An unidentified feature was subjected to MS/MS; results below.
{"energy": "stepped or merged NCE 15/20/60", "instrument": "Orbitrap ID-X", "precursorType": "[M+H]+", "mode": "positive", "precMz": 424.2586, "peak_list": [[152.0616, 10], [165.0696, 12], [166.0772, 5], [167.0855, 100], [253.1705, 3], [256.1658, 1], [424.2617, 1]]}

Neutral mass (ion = [M+H]+): 424.2586 - 1.0073 = 423.2513 Da.
Of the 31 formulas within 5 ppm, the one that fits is C25H33N3O3 (-2.1 ppm, RDBE 11).
Here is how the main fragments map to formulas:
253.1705 C17H21N2+, loss of C8H13NO3
167.0855 C13H11+, loss of C12H23N3O3
166.0772 C13H10+, loss of C12H24N3O3
165.0696 C13H9+, loss of C12H25N3O3
Substructure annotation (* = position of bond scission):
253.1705 *N1CCN(C(c2ccccc2)c2ccccc2)CC1
167.0855 *C(c1ccccc1)c1ccccc1
166.0772 *C(c1ccccc1)c1ccccc1
165.0696 *C(c1ccccc1)c1ccccc1
Identified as N1(C(=O)NC(C(=O)OC)C(C)CC)CCN(C(c2ccccc2)c2ccccc2)CC1 (molecular formula C25H33N3O3).
WARNING: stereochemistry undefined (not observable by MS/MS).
